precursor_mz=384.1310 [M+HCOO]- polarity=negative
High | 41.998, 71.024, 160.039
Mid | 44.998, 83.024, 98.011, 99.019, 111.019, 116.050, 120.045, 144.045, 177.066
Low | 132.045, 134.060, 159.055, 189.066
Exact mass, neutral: 339.1331
Anyone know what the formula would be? C17H17N5O3
Annotate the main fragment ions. 83.024 C3H3N2O-; 41.998 CNO-
Functional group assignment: amide, benzene ring
Structure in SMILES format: Cn1cccc1-c1noc(CNC(=O)CNC(=O)c2ccccc2)n1
Instrument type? Orbitrap ID-X
Which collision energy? NCE 60
